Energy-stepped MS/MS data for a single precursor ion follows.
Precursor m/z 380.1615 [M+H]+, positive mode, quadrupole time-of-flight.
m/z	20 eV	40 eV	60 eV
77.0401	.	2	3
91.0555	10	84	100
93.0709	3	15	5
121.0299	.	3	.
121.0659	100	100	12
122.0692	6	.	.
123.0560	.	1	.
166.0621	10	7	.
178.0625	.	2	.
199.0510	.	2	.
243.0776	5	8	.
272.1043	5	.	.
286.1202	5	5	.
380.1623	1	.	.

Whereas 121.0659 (C8H9O+) is the most intense fragment under gentle conditions, 91.0555 (C7H7+) prevails under harsh ones.
1. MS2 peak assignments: 166.0621 C7H8N3O2+, 121.0659 C8H9O+, 93.0709 C7H9+, 91.0555 C7H7+
2. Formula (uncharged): C21H21N3O4
3. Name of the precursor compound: N-[(2-methoxyphenyl)methyl]-6-oxo-1-(2-phenoxyethyl)-1,6-dihydropyridazine-3-carboxamide
4. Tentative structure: COc1ccccc1CNC(=O)c1ccc(=O)n(CCOc2ccccc2)n1
